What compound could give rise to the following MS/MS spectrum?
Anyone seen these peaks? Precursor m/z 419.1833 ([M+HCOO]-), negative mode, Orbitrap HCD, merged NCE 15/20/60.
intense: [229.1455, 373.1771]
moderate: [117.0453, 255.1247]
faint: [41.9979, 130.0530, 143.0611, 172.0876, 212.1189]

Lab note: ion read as [M+HCOO]-, so M = 419.1833 - 44.9982 = 374.1851 Da.
Neutral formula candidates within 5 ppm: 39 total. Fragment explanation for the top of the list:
C13H26N8O3S +0.6 ppm, 100%
C21H22N6O -1.1 ppm, 100%
C20H26N2O5 +2.5 ppm, 98%
C18H28F2N2O2S +3.1 ppm, 98%
C18H23FN6O2 -4.2 ppm, 100%
Result: C21H22N6O (-1.1 ppm, RDBE 14). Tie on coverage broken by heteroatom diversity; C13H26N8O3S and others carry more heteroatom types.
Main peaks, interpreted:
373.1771 C21H21N6O-, loss of formic acid from the adduct (CH2O2)
255.1247 C14H15N4O-, loss of C8H8N2O2
229.1455 C13H17N4-, loss of C9H6N2O3
212.1189 C13H14N3-, loss of C9H9N3O3
117.0453 C7H5N2-, loss of C15H18N4O3
Identity: Glasdegib, C21H22N6O, structure CN1CCC(NC(=O)Nc2ccc(C#N)cc2)CC1c1nc2ccccc2[nH]1.
What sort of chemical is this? N-phenylureas
